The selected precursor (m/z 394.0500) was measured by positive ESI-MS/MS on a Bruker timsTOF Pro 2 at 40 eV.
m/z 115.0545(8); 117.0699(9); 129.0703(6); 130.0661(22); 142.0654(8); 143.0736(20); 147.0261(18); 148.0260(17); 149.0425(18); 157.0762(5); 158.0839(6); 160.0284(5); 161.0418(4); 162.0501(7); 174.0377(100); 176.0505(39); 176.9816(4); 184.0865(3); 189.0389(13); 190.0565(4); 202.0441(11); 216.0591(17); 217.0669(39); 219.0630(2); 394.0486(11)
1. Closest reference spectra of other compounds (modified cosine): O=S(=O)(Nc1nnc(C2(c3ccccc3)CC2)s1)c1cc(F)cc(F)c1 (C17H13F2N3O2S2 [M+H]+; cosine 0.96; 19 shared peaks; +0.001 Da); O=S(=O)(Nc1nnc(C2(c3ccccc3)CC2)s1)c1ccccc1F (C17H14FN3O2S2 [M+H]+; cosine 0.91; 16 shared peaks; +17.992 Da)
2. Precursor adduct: [M+H]+
3. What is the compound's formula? C17H13F2N3O2S2
4. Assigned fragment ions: 216.0591 C11H10N3S+; 190.0565 C10H10N2S+; 176.9816 C6H3F2O2S+; 117.0699 C9H9+; 115.0545 C9H7+
5. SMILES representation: O=S(=O)(Nc1nnc(C2(c3ccccc3)CC2)s1)c1c(F)cccc1F
